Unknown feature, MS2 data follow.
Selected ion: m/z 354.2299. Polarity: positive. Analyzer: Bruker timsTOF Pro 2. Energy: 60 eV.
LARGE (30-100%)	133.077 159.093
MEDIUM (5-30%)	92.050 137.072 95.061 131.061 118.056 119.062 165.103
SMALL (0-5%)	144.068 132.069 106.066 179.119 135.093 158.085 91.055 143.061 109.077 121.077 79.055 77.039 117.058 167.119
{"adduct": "[M+H]+", "neutral_mass": "353.2216", "precursor_ion": "C20H28N5O+", "fragments": "159.093 C10H11N2+; 137.072 C7H9N2O+; 133.077 C8H9N2+; 95.061 C5H7N2+; 92.050 C6H6N+", "formula": "C20H27N5O", "rdbe": "10", "groups": "secondary amine, benzene ring, imidazole, pyrazole", "name": "[1-(1-methyl-1H-1,3-benzodiazol-2-yl)ethyl]({[(2R,3S)-2-(1-methyl-1H-pyrazol-5-yl)oxan-3-yl]methyl})amine", "smiles": "CC(NCC1CCCOC1c1ccnn1C)c1nc2ccccc2n1C"}
